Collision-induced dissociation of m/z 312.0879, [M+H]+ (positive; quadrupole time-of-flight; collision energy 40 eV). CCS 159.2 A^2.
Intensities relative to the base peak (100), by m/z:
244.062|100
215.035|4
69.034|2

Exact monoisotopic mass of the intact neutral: 311.0803
Which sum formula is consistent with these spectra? C12H16F3NO3S
Fragment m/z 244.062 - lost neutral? C4H4O
Note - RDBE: 4
2D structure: O=C(C1CC1)N1CC2C(C(F)(F)F)(CCCS2(=O)=O)C1
